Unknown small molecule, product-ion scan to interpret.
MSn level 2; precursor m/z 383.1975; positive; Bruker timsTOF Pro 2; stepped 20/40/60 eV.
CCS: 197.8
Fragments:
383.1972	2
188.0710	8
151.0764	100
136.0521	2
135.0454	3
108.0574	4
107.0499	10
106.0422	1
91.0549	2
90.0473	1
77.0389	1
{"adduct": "[M+H]+", "formula": "C22H26N2O4", "smiles": "CCN(Cc1ccc(OC)c(OC)c1)C(=O)c1ccc2c(c1)CCCC(=O)N2"}
